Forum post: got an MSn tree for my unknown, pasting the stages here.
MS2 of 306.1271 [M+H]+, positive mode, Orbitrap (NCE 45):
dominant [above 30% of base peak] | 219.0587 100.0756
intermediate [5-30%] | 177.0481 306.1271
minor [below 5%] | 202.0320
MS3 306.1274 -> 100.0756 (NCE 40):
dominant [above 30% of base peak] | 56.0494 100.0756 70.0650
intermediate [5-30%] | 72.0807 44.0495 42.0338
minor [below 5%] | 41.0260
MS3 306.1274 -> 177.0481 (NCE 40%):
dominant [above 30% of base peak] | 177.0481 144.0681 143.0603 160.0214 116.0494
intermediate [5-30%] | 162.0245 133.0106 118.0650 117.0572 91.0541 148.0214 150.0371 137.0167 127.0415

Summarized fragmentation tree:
C15H20N3O2S+ -(C10H10N2OS)-> C5H10NO+
C15H20N3O2S+ -(C6H11NO2)-> C9H9N2S+
Formula: C15H19N3O2S
Smiles: c1(=O)[nH]c(CN2CCOCC2)nc2sc3c(c12)CCCC3
